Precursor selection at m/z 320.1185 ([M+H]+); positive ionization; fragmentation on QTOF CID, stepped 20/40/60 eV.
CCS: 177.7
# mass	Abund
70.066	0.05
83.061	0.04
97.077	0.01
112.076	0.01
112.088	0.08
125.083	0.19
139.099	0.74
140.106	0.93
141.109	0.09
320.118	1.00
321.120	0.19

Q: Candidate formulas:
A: C14H17N5O2S (+2.9 ppm), C10H22FNO7S (+3.5 ppm), C12H19FN3O4P (+4.7 ppm); 55 CHNOPSFCl formulas within 10 ppm
Q: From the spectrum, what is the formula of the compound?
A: C14H17N5O2S
Q: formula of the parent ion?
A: C14H18N5O2S+
Q: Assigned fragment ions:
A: 139.099 C6H11N4+, 125.083 C5H9N4+, 112.088 C5H10N3+
Q: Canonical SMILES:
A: Cc1cc(C#N)ccc1S(=O)(=O)Nc1nc(C(C)C)nn1C
